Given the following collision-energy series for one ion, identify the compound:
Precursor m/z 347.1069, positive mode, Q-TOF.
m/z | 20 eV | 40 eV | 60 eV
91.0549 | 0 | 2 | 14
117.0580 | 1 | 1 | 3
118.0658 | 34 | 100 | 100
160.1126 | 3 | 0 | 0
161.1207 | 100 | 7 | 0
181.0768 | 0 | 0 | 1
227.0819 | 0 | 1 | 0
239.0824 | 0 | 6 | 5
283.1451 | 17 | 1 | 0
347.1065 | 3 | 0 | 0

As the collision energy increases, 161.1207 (C11H15N+) gives way to 118.0658 (C8H8N+) as the dominant ion.
{"adduct": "[M+H]+", "fragments": "161.1207 C11H15N+, 118.0658 C8H8N+, 91.0549 C7H7+", "formula": "C17H18N2O4S", "smiles": "CC(C)C1CN(S(=O)(=O)c2cc(C(=O)O)ccn2)c2ccccc21"}
